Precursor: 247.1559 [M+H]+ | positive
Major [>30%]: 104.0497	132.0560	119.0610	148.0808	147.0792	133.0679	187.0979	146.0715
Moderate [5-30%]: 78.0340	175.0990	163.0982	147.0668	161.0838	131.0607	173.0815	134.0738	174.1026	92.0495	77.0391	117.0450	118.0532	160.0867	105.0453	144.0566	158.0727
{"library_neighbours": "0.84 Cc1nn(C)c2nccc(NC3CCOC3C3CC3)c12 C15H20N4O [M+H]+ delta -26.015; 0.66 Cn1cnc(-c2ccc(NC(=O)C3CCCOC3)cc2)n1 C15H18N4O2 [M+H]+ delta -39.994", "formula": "C13H18N4O", "fragments": "187.0979 C10H11N4+, 175.0990 C9H11N4+, 163.0982 C8H11N4+, 161.0838 C8H9N4+, 147.0668 C7H7N4+, 146.0715 C8H8N3+, 132.0560 C7H6N3+, 131.0607 C8H7N2+", "smiles": "n1c(C)c2c(NCC3CCCO3)ccnc2n1C", "instrument": "Bruker timsTOF Pro 2", "collision_energy": "60 eV", "ccs": "156.2"}
